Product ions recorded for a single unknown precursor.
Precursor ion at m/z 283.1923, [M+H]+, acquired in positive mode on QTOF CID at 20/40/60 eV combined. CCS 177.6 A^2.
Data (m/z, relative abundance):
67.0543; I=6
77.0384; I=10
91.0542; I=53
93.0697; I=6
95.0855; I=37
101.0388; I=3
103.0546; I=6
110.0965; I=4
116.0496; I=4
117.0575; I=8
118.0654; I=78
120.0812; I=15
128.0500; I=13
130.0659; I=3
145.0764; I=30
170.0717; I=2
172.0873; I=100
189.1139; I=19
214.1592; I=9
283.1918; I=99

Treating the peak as [M+H]+ leaves a neutral of 283.1923 - 1.0073 = 282.1850 Da.
10 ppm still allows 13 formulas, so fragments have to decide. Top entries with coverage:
C14H23FN4O -2.0 ppm, 57%
C17H22N4 +2.0 ppm, 100%
C7H20F2N10 +3.5 ppm, 80%
C17H22N4 accounts for the largest share of fragment intensity and is selected (+2.0 ppm, RDBE 9).
Observed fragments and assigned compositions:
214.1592 C15H20N+, loss of C2H3N3
189.1139 C10H13N4+, loss of C7H10
172.0873 C10H10N3+, loss of C7H13N
120.0812 C8H10N+, loss of C9H13N3
118.0654 C8H8N+, loss of C9H15N3
117.0575 C8H7N+, loss of C9H16N3
95.0855 C7H11+, loss of C10H12N4
91.0542 C7H7+, loss of C10H16N4; benzyl/tropylium
77.0384 C6H5+, loss of C11H18N4; phenyl
These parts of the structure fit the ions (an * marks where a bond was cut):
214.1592 *Cc1ccc(CNC2CC3CCC2C3)cc1
189.1139 *NCc1ccc(Cn2cncn2)cc1
172.0873 *Cc1ccc(Cn2cncn2)cc1
120.0812 *Cc1ccc(CN*)cc1
The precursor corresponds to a C17H22N4 species with structure c1ncn(Cc2ccc(CNC3CC4CCC3C4)cc2)n1.
Heads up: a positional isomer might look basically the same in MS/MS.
